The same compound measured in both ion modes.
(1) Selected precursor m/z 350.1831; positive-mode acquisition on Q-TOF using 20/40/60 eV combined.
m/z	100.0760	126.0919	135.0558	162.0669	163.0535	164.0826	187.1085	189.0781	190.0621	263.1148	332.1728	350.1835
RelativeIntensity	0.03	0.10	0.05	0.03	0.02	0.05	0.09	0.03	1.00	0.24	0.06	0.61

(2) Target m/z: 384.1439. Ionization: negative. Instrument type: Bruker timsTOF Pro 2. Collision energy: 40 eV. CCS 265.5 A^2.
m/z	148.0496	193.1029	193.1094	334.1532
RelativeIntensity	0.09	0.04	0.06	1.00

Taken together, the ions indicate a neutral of 349.1758 from 350.1831 as [M+H]+; 349.1745 from 384.1439 as [M+Cl]-.
Top-ranked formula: C16H23N5O4
Assign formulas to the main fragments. from the [M+Cl]- precursor, 334.1532 C15H20N5O4-, 193.1094 C9H13N4O-, 148.0496 C7H6N3O-
Putative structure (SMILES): COc1ccc2nc(C)c(C(=O)NCC(O)CN3CCOCC3)n2n1
Title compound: N-[2-hydroxy-3-(morpholin-4-yl)propyl]-6-methoxy-2-methylimidazo[1,2-b]pyridazine-3-carboxamide
